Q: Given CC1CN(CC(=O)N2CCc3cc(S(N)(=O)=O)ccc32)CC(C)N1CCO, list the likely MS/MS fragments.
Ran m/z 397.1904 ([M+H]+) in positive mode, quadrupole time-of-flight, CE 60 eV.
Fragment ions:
70.0650:8
84.0809:55
88.0753:7
102.0916:17
110.0961:6
111.0919:6
112.1123:11
125.1077:100
128.1068:7
156.1265:76
171.1494:10
211.0543:9
